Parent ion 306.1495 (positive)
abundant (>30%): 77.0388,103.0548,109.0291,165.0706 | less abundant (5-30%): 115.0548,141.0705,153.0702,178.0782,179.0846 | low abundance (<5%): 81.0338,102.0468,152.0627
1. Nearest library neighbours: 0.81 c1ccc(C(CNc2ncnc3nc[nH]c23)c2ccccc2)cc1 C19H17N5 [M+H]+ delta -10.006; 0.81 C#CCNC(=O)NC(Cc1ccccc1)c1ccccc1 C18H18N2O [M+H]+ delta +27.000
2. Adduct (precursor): [M+H]+
3. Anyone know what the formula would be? C20H19NO2
4. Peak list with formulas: 165.0706 C13H9+; 109.0291 C6H5O2+; 103.0548 C8H7+
5. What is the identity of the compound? N-(2,2-diphenylethyl)-3-methylfuran-2-carboxamide
6. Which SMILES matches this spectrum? Cc1ccoc1C(=O)NCC(c1ccccc1)c1ccccc1
7. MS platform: Bruker timsTOF Pro 2
8. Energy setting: 60 eV
9. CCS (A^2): 172.3
